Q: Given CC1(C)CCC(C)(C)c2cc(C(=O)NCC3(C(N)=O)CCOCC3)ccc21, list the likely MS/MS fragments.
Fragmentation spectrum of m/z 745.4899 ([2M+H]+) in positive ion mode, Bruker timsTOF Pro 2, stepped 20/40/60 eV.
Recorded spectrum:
373.2495 (100, C22H33N2O3+), 356.2234 (81, C22H30NO3+), 215.1431 (37, C15H19O+), 328.2315 (5)
Collision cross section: 282.5
